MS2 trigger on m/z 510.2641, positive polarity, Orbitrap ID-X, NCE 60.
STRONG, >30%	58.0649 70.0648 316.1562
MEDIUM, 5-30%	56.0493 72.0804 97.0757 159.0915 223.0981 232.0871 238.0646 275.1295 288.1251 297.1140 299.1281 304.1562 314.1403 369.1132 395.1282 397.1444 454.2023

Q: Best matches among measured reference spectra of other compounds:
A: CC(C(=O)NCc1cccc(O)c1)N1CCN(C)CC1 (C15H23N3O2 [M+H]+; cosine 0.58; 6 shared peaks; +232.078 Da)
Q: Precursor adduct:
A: [M+H]+
Q: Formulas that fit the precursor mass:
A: C33H35NO4 (+0.4 ppm), C26H35N7O2S (-0.9 ppm), C23H41F6NS2 (-3.2 ppm), C20H39F4N3O5S (+4.3 ppm), C19H39ClF3N5O5 (-4.6 ppm); 102 CHNOPSFCl formulas within 5 ppm
Q: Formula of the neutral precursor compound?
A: C26H35N7O2S
Q: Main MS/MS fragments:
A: 316.1562 C19H18N5+; 70.0648 C4H8N+; 58.0649 C3H8N+
Q: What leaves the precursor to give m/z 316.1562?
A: C7H18N2O2S
Q: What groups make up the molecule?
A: tertiary amine; aniline nitrogen; sulfonamide; benzene ring; piperazine; pyrimidine
Q: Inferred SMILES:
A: Cc1cnc(Nc2ccc(N3CCN(C)CC3)cc2)nc1Nc1cccc(S(=O)(=O)NC(C)(C)C)c1
